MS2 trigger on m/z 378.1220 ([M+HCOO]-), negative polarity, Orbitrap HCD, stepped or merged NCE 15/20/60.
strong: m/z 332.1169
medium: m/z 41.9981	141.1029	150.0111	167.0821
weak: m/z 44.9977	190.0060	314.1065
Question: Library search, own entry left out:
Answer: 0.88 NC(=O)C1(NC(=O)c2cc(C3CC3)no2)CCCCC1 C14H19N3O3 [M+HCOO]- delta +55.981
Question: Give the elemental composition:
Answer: C17H20ClN3O2
Question: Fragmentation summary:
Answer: 332.1169 C17H19ClN3O2-, 167.0821 C8H11N2O2-, 150.0111 C8H5ClN-, 141.1029 C7H13N2O-, 41.9981 CNO-
Question: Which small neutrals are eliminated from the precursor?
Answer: CH2O2 (formic acid from the adduct) to 332.1169
Question: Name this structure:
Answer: 1-[2-(6-chloro-1H-indol-1-yl)acetamido]cyclohexane-1-carboxamide
Question: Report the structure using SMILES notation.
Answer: NC(=O)C1(NC(=O)Cn2ccc3ccc(Cl)cc32)CCCCC1
